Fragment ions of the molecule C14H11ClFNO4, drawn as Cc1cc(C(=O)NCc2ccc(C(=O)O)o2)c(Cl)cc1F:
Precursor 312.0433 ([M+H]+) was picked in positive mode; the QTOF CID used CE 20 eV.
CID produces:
BEGIN PEAKS
79.018  21 (C5H3O+)
97.029  28 (C5H5O2+)
125.024  999 (C6H5O3+)
136.043  39
171.001  878 (C8H5ClFO+)
200.027  39 (C9H8ClFNO+)
294.033  788 (C14H10ClFNO3+)
312.045  40 (C14H12ClFNO4+)
END PEAKS
